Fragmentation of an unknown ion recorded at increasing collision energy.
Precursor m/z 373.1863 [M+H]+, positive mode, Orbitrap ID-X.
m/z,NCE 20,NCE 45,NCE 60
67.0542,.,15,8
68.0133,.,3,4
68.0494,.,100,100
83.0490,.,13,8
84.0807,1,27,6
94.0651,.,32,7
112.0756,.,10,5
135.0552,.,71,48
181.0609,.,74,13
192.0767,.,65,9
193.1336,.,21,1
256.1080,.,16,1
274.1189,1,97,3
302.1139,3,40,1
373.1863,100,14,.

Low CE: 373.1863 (C19H25N4O4+) most intense. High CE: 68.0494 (C4H6N+) most intense.
1. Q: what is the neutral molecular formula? C19H24N4O4
2. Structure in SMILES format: O=C(c1cc(=O)[nH]c(C2CC2)n1)N1CC2COCC2(C(=O)N2CCCC2)C1
